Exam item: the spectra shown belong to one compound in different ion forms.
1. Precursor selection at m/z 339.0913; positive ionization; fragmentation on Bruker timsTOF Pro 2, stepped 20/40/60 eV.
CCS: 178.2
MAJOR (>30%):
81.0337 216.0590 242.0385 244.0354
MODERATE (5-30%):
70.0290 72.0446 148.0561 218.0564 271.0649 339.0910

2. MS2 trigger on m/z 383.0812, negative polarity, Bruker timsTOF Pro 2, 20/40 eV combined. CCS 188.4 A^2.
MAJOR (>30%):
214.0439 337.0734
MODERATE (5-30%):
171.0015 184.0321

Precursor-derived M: 338.0840 from 339.0913 as [M+H]+; 338.0830 from 383.0812 as [M+HCOO]-.
Formula: C16H16ClFN2O3
Q: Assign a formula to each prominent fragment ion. from the [M+H]+ precursor, 242.0385 C11H10ClFNO2+; 216.0590 C10H12ClFNO+; 81.0337 C5H5O+; 72.0446 C3H6NO+; 70.0290 C3H4NO+
Please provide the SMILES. O=C(NCc1ccco1)N1CCOC(c2ccc(F)c(Cl)c2)C1
Any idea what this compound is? 2-(3-chloro-4-fluorophenyl)-N-[(furan-2-yl)methyl]morpholine-4-carboxamide
